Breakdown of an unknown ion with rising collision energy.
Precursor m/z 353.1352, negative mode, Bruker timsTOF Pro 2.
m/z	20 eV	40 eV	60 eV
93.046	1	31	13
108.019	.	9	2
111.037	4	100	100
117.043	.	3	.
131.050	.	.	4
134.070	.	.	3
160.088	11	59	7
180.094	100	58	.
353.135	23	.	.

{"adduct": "[M-H]-", "fragments": "180.094 C9H11FN3-; 160.088 C9H10N3-; 93.046 C5H5N2-", "formula": "C15H17F3N6O", "smiles": "O=C(Nc1cnn(CC(F)F)c1)N1CCN(c2ncccc2F)CC1"}
